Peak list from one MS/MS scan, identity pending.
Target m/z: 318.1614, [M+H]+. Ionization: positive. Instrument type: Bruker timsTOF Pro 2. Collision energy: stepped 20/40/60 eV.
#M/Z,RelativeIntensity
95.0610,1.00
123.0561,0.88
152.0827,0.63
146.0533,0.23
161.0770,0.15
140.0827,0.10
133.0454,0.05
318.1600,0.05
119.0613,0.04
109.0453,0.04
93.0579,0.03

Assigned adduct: [M+H]+. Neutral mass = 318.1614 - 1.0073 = 317.1541 Da.
Mass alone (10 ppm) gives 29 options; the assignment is C17H20FN3O2, error +0.5 ppm, RDBE 9.
Product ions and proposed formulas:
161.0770 C11H10F+, loss of C6H11N3O2
146.0533 C10H7F+, loss of C7H14N3O2
133.0454 C9H6F+, loss of C8H15N3O2
109.0453 C7H6F+, loss of C10H15N3O2; fluorobenzyl
The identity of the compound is Cc1cc(CC(=O)NCC2CCOC2c2ccc(F)cc2)n[nH]1, formula C17H20FN3O2.
